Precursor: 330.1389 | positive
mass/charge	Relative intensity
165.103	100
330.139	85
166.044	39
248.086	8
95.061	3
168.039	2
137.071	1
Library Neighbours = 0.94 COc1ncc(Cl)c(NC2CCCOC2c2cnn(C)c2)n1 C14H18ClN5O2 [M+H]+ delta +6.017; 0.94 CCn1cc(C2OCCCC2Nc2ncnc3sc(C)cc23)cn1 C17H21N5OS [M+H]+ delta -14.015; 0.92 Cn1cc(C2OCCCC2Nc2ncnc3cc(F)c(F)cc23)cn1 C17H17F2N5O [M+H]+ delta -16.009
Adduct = [M+H]+
Neutral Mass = 329.1310
Candidate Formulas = C16H19N5OS (+1.8 ppm), C12H27NO5S2 (-4.4 ppm), C10H22Cl2FN7 (+5.6 ppm); 46 CHNOPSFCl formulas within 10 ppm
Formula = C16H19N5OS
Fragments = 248.086 C12H14N3OS+, 166.044 C7H8N3S+, 165.103 C9H13N2O+
Smiles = Cc1cc2c(NC3CCCOC3c3cnn(C)c3)ncnc2s1
Instrument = Bruker timsTOF Pro 2
Collision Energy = 20 eV
Ccs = 178.9
